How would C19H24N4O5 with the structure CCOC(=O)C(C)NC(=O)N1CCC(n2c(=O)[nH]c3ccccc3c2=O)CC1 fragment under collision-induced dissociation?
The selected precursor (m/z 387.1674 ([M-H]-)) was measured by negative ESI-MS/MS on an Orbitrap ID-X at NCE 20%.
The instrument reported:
#m/z  Relative intensity
168.0208  12
169.0242  10
175.0502  4
176.0522  3
244.1073  100
387.1653  52
